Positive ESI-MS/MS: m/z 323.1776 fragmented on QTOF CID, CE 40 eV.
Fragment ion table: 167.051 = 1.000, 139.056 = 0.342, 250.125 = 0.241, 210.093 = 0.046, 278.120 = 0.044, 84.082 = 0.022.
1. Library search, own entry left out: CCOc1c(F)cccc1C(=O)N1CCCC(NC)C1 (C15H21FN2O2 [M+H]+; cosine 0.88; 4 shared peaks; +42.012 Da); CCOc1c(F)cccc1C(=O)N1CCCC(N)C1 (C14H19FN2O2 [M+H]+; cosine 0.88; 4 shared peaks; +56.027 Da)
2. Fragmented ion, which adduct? [M+H]+
3. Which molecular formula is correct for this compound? C17H23FN2O3
4. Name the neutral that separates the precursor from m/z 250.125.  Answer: C3H7NO
5. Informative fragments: 84.082 = tetrahydropyridinium (piperidine type)
6. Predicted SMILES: CCNC(=O)C1CCCN(Cc2ccc(C(=O)OC)cc2F)C1
